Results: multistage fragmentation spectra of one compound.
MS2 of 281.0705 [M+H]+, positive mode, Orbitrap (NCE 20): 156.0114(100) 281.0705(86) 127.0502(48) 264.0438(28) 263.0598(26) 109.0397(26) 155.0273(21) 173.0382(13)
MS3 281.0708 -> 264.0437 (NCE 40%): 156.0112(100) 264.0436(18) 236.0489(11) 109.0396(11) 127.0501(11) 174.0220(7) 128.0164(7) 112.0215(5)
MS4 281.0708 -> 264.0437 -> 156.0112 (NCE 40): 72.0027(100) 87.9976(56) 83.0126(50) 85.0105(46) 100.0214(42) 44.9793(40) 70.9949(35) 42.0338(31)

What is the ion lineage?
C11H13N4O3S+ -(H3N)-> C11H10N3O3S+ -(C5H4N2O)-> C6H6NO2S+
{"formula": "C11H12N4O3S", "smiles": "[nH]1nc(C(=O)NCc2nc(C)c(C(=O)O)s2)cc1C"}
